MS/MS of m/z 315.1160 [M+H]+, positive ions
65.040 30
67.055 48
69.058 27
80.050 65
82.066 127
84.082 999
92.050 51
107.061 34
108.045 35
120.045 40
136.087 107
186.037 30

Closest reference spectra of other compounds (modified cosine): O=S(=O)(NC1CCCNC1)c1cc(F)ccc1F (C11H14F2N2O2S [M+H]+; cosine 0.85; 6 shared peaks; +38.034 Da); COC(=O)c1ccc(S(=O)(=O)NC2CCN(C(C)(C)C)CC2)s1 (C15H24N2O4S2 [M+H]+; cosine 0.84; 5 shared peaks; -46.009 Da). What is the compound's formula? C14H16F2N2O4. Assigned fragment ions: 186.037 C8H6F2NO2+; 84.082 C5H10N+; 82.066 C5H8N+; 67.055 C5H7+. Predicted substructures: amide, secondary amine, benzene ring, piperidine. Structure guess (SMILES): O=C(COC1CCNCC1)Nc1ccc2c(c1)OC(F)(F)O2. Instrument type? Bruker timsTOF Pro 2. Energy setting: 60 eV. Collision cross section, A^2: 175.5.
